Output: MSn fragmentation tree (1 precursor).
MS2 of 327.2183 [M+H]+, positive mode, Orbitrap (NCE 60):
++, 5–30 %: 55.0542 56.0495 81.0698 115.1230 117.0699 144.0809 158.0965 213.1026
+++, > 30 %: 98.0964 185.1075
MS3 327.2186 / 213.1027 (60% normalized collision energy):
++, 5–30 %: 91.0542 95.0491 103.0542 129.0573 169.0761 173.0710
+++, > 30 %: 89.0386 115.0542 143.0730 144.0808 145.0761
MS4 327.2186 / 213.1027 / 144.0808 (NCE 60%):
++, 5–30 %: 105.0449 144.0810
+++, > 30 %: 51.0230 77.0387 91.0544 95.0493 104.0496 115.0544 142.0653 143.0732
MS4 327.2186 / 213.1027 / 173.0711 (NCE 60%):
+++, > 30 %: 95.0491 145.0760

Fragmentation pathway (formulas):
C19H27N4O+, minus C6H14N2 gives C13H13N2O+, minus C3H3NO gives C10H10N+
C19H27N4O+, minus C6H14N2 gives C13H13N2O+, minus C3H4 gives C10H9N2O+
Chemical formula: C19H26N4O. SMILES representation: Cc1cc(C)n(-c2ccc(CC(=O)N3CC(CN)CC3C)cc2)n1.
